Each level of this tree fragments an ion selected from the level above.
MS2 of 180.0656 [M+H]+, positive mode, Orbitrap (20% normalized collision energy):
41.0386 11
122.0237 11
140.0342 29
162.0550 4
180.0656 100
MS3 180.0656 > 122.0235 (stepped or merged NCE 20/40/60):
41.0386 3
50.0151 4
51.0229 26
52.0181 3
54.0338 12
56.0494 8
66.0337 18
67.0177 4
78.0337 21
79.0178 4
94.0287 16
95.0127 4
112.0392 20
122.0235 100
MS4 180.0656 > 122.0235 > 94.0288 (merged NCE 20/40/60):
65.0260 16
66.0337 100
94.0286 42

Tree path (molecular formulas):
C9H10NO3+ -(C3H6O)-> C6H4NO2+ -(CO)-> C5H4NO+
{"formula": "C9H9NO3", "smiles": "O=C(O)c1ccc(=O)n(C2CC2)c1"}
